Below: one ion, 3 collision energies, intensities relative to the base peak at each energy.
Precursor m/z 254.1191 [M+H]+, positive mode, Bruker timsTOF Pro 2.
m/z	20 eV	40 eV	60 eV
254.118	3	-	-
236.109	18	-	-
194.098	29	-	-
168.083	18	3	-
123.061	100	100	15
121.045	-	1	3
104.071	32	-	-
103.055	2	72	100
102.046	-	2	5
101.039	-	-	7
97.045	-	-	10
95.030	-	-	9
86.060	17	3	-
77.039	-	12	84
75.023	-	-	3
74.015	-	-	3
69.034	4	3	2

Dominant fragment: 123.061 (C8H8F+) at low energy, 103.055 (C8H7+) at high energy.
Formula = C13H16FNO3
Smiles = CC(CC(=O)O)NC(=O)C(C)c1cccc(F)c1
